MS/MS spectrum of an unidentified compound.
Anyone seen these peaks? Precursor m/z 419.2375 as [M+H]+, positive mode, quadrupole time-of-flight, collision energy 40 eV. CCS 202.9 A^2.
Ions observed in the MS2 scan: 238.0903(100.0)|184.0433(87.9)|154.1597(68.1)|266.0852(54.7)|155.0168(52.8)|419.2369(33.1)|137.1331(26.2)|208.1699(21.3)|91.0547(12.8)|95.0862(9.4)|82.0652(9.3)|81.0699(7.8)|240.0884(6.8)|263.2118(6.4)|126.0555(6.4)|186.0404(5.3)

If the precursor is [M+H]+, then M = 419.2375 - 1.0073 = 418.2302 Da.
Only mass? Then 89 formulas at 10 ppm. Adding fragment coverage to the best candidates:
C20H35FN2O4S +0.2 ppm, 80%
C18H29F3N6O2 -0.4 ppm, 67%
C23H34N2O3S +2.9 ppm, 92%
C15H30N8O6 +3.3 ppm, 83%
The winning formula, C23H34N2O3S, shows a +2.9 ppm deviation and RDBE 8.
Here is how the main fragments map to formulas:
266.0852 C13H16NO3S+, loss of C10H19N
238.0903 C12H16NO2S+, loss of C11H19NO
184.0433 C8H10NO2S+, loss of C15H25NO
155.0168 C7H7O2S+, loss of C16H28N2O
154.1597 C10H20N+, loss of C13H15NO3S
Substructures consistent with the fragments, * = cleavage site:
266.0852 *C(=O)C1CCN(S(=O)(=O)c2ccc(C)cc2)CC1
238.0903 *C1CCN(S(=O)(=O)c2ccc(C)cc2)CC1
155.0168 *S(=O)(=O)c1ccc(C)cc1
154.1597 *N1CC2(C)CC1CC(C)(C)C2
Compound: Cc1ccc(S(=O)(=O)N2CCC(C(=O)N3CC4(C)CC3CC(C)(C)C4)CC2)cc1; Formula: C23H34N2O3S
